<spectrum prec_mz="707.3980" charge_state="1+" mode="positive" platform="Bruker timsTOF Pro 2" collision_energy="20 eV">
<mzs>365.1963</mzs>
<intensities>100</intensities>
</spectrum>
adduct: [2M+Na]+
neutral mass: 342.2056
formula: C19H26N4O2
precursor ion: C38H52N8NaO4+
